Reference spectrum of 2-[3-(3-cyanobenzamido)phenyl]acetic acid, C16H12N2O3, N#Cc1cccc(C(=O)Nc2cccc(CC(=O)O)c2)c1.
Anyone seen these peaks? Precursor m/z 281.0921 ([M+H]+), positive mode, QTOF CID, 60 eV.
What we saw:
m/z:75.0219, h:12, label:C6H3+
m/z:102.0339, h:100, label:C7H4N+
m/z:104.0482, h:6
m/z:107.0481, h:8
m/z:120.0447, h:5, label:C7H6NO+
m/z:130.0287, h:37, label:C8H4NO+
m/z:130.0390, h:19
m/z:130.0428, h:9
m/z:140.0506, h:6
m/z:142.0535, h:6
m/z:152.0636, h:7
m/z:165.0672, h:23
m/z:166.0747, h:7
m/z:177.0566, h:4
m/z:178.0679, h:5, label:C13H8N+
m/z:180.0844, h:7, label:C13H10N+
m/z:189.0564, h:9
m/z:190.0648, h:29
m/z:205.0758, h:5
m/z:217.0734, h:4
